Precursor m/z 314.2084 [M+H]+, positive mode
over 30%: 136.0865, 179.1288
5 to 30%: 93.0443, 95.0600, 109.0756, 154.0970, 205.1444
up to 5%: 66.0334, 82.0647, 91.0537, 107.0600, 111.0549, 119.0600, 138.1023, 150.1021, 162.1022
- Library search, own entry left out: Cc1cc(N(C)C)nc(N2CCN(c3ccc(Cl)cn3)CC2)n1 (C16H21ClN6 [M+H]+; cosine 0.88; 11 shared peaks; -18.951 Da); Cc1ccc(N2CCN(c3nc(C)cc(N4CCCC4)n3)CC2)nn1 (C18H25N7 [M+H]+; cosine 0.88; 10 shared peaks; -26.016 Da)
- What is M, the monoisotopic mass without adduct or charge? 313.2015
- Empirical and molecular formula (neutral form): C16H23N7
- Exercise: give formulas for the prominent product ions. 205.1444 C11H17N4+; 179.1288 C9H15N4+; 162.1022 C9H12N3+; 150.1021 C8H12N3+; 136.0865 C7H10N3+; 95.0600 C5H7N2+; 93.0443 C5H5N2+
- Detected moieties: piperazine, pyrimidine
- Connectivity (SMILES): Cc1cc(N(C)C)nc(N2CCN(c3nccnc3C)CC2)n1
- Instrument: Orbitrap ID-X
- CE: NCE 60%
